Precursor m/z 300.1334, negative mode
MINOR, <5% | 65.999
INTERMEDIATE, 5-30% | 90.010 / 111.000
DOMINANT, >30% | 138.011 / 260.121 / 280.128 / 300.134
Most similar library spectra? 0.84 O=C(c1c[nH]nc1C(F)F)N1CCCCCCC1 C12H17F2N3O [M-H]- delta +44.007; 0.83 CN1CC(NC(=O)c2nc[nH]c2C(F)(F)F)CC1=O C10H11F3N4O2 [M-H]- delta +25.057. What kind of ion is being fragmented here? [M-H]-. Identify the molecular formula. C14H18F3N3O. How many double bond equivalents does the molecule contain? 6. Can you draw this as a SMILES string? O=C(Nc1c[nH]nc1C(F)(F)F)C1CC1C1CCCCC1. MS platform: Bruker timsTOF Pro 2. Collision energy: stepped 20/40/60 eV. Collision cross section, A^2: 167.8.
